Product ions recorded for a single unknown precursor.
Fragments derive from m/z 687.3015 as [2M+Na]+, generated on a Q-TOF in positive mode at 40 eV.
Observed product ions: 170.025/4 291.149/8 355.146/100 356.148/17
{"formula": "C18H24N2O2S", "rdbe": "8", "smiles": "CC(CS(C)=O)NC(=O)N1C2C=C(c3ccccc3)CC1CC2"}
